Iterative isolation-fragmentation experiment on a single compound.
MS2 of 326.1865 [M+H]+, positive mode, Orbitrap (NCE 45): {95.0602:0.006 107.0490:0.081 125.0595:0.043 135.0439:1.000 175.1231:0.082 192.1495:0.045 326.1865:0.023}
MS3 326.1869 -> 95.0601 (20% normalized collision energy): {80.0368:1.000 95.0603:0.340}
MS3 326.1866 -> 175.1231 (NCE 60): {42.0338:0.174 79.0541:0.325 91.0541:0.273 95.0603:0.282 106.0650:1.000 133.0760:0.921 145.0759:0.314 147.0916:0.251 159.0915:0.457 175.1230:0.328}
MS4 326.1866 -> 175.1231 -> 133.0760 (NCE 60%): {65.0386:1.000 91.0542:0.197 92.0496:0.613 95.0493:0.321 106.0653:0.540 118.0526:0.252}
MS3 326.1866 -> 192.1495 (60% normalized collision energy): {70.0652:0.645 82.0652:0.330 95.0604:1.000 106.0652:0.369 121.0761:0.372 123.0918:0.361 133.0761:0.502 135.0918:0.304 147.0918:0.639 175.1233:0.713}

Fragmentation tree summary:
C19H24N3O2+ -(C14H17NO2)-> C5H7N2+
C19H24N3O2+ -(C8H9NO2)-> C11H15N2+ -(C3H6)-> C8H9N2+
C19H24N3O2+ -(C8H6O2)-> C11H18N3+
Write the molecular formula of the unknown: C19H23N3O2. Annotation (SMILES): Cc1ccc(O)cc1C(=O)N1CCCC2c3ncn(C)c3CCC21.
